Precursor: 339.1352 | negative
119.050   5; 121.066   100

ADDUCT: [M-H]-
FORMULA: C19H20N2O4
FRAGMENTS: 121.066 C8H9O-; 119.050 C8H7O-
SMILES: O=C(CCOc1ccc(C)c(C)c1)Nc1ccc2c(c1)oc(=O)n2C
INSTRUMENT: Bruker timsTOF Pro 2
COLLISION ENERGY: 40 eV
CCS: 192.8
